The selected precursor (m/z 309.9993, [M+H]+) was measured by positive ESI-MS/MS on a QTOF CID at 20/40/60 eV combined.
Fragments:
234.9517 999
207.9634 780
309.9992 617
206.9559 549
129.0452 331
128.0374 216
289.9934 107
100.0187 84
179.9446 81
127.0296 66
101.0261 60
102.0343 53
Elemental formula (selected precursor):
C12H10BrFN3O+
Which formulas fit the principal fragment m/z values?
289.9934 C12H9BrN3O+; 234.9517 C9H4BrN2O+; 207.9634 C8H5BrN2+; 129.0452 C8H5N2+; 128.0374 C8H4N2+; 127.0296 C8H3N2+
Neutral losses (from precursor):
FH (hydrogen fluoride) to 289.9934
What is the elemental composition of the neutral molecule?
C12H9BrFN3O
double_bond_equivalents:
9
Give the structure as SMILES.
n1ccnc2c(Br)cc(C(=O)NC3CC3F)cc12
